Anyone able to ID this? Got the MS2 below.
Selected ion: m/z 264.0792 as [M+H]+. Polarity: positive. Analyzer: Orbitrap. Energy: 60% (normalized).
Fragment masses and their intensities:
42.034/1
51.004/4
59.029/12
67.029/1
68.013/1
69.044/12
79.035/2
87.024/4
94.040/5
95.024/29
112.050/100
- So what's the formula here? C9H11F2N3O4
- Anyone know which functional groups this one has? alcohol; pyrimidine
- Any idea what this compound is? gemcitabine
- What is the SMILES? FC1(F)C(O)C(CO)OC1n1ccc(N)nc1=O
